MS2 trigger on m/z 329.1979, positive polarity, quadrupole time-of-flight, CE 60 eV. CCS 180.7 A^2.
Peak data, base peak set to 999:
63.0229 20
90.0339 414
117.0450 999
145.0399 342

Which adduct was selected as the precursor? [M+H]+
Which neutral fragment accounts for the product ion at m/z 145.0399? C10H20N2O
Based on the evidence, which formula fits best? C18H24N4O2
Unsaturation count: 9
Which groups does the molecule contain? amide, benzene ring, piperidine, pyrazole
Structure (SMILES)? CC(C)N(C)C(=O)C1CCN(C(=O)c2cccc3[nH]ncc23)CC1
